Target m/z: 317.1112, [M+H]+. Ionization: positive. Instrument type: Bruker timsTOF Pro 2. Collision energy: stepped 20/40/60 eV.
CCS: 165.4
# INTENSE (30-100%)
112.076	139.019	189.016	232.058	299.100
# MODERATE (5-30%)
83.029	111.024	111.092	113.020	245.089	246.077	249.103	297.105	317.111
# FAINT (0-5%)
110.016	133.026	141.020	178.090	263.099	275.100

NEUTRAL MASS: 316.1035
PRECURSOR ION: C14H16F3N2O3+
FRAGMENTS: 299.100 C14H14F3N2O2+, 297.105 C14H15F2N2O3+, 245.089 C11H12F3N2O+, 232.058 C10H9F3NO2+, 189.016 C8H4F3O2+, 139.019 C7H4FO2+, 112.076 C6H10NO+, 111.092 C6H11N2+
NEUTRAL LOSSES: H2O (water) to 299.100; FH (hydrogen fluoride) to 297.105
FORMULA: C14H15F3N2O3
RDBE: 7
GROUPS: amide; lactam; benzene ring; aryl fluoride
SMILES: CN1CCN(C(=O)c2cc(OC(F)F)ccc2F)CCC1=O
